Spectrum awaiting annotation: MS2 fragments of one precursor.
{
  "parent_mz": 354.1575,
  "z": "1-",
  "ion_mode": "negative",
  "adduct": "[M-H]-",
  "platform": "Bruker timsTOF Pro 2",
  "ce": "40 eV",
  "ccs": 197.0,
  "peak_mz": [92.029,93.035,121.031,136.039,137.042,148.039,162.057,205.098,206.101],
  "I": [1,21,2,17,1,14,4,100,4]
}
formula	C18H21N5O3
smiles	CCc1ncc(NC(=O)N2CCN(C(=O)c3cccc(O)c3)CC2)cn1
